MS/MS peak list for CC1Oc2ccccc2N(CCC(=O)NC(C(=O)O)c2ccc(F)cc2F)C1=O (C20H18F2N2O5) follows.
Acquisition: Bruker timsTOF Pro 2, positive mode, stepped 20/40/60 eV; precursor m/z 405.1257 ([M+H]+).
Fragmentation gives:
- MAJOR: 120.045 [C7H6NO+] 148.076 [C9H10NO+] 176.071 [C10H10NO2+] 218.081 [C12H12NO3+]
- MODERATE: 164.071 [C9H10NO2+]
- MINOR: 131.050 [C9H7O+] 142.047 [C7H6F2N+] 405.124 [C20H19F2N2O5+]
